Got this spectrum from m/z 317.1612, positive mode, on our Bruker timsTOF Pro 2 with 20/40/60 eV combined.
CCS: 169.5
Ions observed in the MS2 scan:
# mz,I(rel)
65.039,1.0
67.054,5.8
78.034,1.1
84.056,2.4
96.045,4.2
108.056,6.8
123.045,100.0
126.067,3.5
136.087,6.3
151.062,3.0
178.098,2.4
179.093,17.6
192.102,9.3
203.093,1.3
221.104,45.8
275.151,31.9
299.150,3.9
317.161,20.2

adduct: [M+H]+
neutral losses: C2H2O (ketene) to 275.151
formula: C16H20N4O3
groups: amide, pyrrolidine, furan, pyrazole
smiles: CC(=O)Nc1ccn(C2CCN(C(=O)c3cc(C)c(C)o3)C2)n1
